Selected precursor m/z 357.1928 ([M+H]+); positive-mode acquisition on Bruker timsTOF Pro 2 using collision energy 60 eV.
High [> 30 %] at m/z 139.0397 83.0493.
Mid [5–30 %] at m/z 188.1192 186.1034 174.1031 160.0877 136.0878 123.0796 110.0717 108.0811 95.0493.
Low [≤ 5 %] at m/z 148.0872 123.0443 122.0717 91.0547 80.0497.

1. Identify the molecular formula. C19H24N4O3
2. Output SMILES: Cc1cc(CO)oc1C(=O)N1CC(c2nc(C3CC3)n[nH]2)C(C2CC2)C1
